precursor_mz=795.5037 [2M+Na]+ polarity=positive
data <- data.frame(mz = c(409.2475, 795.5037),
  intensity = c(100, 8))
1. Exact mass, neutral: 386.2569
2. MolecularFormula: C23H34N2O3
3. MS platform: Bruker timsTOF Pro 2
4. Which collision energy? 20 eV
5. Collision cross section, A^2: 281.9
